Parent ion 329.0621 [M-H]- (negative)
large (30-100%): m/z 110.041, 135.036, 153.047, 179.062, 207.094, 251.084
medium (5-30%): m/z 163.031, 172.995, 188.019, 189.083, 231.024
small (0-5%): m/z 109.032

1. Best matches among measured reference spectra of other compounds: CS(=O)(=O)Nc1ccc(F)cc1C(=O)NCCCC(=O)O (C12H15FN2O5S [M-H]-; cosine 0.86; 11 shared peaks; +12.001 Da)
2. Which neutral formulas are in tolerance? C13H15FN2O5S (+2.4 ppm), C11H20FO6PS (-2.6 ppm), C11H17F2O7P (+4.2 ppm), C15H16ClFO5 (+7.1 ppm), C18H15FO3S (-9.7 ppm); 93 CHNOPSFCl formulas within 10 ppm
3. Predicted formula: C13H15FN2O5S
4. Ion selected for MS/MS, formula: C13H14FN2O5S-
5. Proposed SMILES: CS(=O)(=O)Nc1ccc(F)cc1C(=O)NC1CC(C(=O)O)C1
6. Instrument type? Bruker timsTOF Pro 2
7. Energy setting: 40 eV
8. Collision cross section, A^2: 170.4
